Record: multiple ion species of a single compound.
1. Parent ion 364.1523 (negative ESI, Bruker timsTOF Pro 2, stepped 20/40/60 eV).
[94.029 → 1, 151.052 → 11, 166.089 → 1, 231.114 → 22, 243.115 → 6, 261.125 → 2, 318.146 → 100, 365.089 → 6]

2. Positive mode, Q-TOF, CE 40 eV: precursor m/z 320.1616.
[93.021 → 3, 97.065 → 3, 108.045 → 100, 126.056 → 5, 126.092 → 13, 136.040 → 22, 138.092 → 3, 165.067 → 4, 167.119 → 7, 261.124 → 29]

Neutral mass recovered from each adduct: 319.1541 from 364.1523 as [M+HCOO]-; 319.1543 from 320.1616 as [M+H]+.
Formula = C16H21N3O4
Fragments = from the [M+H]+ precursor, 261.124 C14H17N2O3+, 167.119 C9H15N2O+, 136.040 C7H6NO2+, 126.092 C7H12NO+, 108.045 C6H6NO+
Smiles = CNC(=O)C12CCOCC1CN(C(=O)c1cc(OC)ccn1)C2
